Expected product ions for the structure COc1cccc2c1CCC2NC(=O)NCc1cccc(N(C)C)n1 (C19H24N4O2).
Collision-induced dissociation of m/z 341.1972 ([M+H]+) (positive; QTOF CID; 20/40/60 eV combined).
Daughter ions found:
mz,intensity,formula
91.0548,31,C7H7+
94.0657,30,C6H8N+
106.0657,32,C7H8N+
135.0924,100,C8H11N2+
147.0811,67,C10H11O+
152.1190,79,C8H14N3+
178.0981,72,C9H12N3O+
341.1974,40,C19H25N4O2+
CCS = 185.6
